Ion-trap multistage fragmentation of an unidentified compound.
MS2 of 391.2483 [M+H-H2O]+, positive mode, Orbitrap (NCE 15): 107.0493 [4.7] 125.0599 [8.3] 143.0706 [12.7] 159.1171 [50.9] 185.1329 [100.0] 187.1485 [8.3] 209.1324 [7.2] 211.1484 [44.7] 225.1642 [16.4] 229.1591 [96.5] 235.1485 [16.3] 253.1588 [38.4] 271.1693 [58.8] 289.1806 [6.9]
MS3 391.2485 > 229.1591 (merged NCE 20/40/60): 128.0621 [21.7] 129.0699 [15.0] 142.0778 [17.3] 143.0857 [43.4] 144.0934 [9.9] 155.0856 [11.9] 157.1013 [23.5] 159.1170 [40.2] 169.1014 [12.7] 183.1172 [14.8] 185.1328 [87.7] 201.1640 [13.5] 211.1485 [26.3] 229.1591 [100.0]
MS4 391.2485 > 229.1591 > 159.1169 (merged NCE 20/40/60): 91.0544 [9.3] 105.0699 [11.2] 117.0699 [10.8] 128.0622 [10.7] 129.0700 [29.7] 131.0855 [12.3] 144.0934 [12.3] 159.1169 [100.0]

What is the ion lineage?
C23H35O5+ -(C7H14O4)-> C16H21O+ -(C4H6O)-> C12H15+
Formula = C23H36O6
Class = Medium-chain hydroxy acids and derivatives
Smiles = CCC(C)C(=O)OC1CCC=C2C=CC(C)C(CCC(O)CC(O)CC(=O)O)C21
Name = Mevinic acid
Main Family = Trichocomaceae
